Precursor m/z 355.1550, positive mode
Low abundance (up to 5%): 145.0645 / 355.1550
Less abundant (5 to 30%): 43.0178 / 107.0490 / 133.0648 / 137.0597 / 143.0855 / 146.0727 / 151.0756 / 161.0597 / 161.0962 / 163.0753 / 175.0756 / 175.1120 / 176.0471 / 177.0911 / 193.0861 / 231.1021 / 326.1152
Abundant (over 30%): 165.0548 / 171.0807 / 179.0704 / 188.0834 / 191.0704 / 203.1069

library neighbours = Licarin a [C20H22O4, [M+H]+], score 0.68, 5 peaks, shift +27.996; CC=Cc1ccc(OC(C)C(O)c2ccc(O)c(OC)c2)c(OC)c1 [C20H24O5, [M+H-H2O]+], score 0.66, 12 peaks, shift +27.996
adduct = [M+H]+
formula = C21H22O5
precursor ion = C21H23O5+
smiles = CC=Cc1cc(OC)c2c(c1)C(C)C(c1cc(OC)c3c(c1)OCO3)O2
instrument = Orbitrap ID-X
collision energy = NCE 30
